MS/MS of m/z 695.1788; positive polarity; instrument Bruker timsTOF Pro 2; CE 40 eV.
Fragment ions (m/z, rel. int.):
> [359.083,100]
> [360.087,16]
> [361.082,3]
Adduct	[2M+Na]+
Neutral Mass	336.0944
Formula	C16H17FN2O3S
Fragments	359.083 C16H17FN2NaO3S+
